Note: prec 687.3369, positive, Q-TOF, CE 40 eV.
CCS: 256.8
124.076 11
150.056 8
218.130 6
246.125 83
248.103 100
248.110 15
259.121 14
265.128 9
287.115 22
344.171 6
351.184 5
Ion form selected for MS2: [2M+H]+. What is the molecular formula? C17H21N5O3. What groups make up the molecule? amide; lactam; pyrazole. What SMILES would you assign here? C1(c2cnn(C)c2C)C(C(=O)Nc2nocc2C)CC(=O)N1C1CC1.
